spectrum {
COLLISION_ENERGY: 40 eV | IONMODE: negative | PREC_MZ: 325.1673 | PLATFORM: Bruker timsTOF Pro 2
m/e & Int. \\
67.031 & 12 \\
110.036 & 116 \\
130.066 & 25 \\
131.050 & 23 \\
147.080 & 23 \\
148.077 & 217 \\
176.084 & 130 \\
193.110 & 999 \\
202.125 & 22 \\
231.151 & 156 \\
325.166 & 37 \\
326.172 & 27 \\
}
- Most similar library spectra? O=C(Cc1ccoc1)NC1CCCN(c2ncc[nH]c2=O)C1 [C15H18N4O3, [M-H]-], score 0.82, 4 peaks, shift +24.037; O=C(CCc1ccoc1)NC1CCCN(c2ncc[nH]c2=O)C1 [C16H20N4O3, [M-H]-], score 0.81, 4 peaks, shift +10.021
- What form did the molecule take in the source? [M-H]-
- Which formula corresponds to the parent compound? C18H22N4O2
- Tentative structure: O=C(CCc1ccccc1)NC1CCN(C(=O)c2cc[nH]n2)CC1
- Which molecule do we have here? 3-phenyl-N-[1-(1H-pyrazole-3-carbonyl)piperidin-4-yl]propanamide
